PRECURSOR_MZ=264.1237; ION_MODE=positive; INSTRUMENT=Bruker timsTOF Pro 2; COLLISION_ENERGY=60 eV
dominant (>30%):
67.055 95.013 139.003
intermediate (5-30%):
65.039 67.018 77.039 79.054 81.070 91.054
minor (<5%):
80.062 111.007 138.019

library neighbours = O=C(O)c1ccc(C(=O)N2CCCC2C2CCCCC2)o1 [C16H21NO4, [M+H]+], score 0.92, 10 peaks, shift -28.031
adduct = [M+H]+
candidate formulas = C14H17NO4 (+2.5 ppm), C9H18ClN5O2 (+5.8 ppm), C7H14FN7O3 (+8.4 ppm), C14H18ClN3 (-9.5 ppm); 15 CHNOPSFCl formulas within 10 ppm
formula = C14H17NO4
name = 5-{octahydro-1H-cyclopenta[b]pyridine-1-carbonyl}furan-2-carboxylic acid
smiles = O=C(O)c1ccc(C(=O)N2CCCC3CCCC32)o1
